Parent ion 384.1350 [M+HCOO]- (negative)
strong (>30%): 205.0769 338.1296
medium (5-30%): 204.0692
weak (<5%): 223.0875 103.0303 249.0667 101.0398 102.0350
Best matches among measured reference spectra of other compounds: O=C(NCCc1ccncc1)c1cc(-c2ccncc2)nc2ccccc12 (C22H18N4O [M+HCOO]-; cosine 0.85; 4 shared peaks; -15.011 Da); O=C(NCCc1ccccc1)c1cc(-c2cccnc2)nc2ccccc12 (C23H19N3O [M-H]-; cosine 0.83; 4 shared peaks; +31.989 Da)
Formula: C22H17N3O
Parent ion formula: C23H18N3O3-
Major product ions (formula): 338.1296 C22H16N3O-, 205.0769 C14H9N2-, 204.0692 C14H8N2-
What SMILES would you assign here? Cc1cccc(NC(=O)c2cc(-c3ccncc3)nc3ccccc23)c1
MS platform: Orbitrap ID-X, MSn scans merged into one pseudo-MS2
Collision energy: NCE 20/30/40/60 merged
